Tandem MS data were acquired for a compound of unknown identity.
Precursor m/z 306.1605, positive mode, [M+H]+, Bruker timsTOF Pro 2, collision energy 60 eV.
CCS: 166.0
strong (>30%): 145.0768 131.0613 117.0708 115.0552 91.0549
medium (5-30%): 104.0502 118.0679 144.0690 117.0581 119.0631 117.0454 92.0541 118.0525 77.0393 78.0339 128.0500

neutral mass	305.1528
formula	C19H19N3O
rdbe	12
smiles	O=C(NCCc1c[nH]c2ncccc12)C1CCc2ccccc21
